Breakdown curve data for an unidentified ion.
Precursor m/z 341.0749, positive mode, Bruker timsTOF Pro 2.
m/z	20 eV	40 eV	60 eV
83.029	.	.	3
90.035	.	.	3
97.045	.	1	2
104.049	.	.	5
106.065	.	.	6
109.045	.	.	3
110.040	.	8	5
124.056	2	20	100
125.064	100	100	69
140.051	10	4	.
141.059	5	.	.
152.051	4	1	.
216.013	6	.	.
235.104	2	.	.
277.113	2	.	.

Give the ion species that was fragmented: [M+H]+. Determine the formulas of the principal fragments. 124.056 C7H7FN+. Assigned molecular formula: C15H14F2N2O3S. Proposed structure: CC(=O)Nc1cc(S(=O)(=O)Nc2cc(C)ccc2F)ccc1F. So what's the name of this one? N-{2-fluoro-5-[(2-fluoro-5-methylphenyl)sulfamoyl]phenyl}acetamide.
